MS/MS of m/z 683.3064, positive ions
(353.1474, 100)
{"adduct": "[2M+Na]+", "formula": "C18H22N2O4", "instrument": "Bruker timsTOF Pro 2", "collision_energy": "40 eV", "ccs": "259.3"}
